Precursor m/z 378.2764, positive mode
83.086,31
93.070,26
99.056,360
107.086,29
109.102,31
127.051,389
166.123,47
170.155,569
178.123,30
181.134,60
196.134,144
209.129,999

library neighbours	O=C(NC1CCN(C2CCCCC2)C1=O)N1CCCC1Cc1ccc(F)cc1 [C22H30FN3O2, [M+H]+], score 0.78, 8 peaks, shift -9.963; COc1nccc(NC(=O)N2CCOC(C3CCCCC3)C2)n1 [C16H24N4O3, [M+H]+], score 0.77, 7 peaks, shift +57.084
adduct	[M+H]+
formula	C21H35N3O3
smiles	C(=O)(NC1CCN(C2CCCCC2)C1=O)N1CCC(C2CCOCC2)CC1
instrument	Bruker timsTOF Pro 2
collision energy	40 eV
ccs	206.3
